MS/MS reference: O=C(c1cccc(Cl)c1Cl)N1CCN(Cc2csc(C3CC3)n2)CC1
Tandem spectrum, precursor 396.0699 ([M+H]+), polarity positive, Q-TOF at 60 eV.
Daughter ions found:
over 30%: 70.996 / 138.038 [C7H8NS+]
5 to 30%: 68.050 [C4H6N+] / 144.961 [C6H3Cl2+] / 172.958
up to 5%: 94.065 / 105.058 / 108.984 [C6H2Cl+] / 111.028 / 123.014 [C6H5NS+] / 137.030 [C7H7NS+]
Ion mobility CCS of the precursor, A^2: 193.4
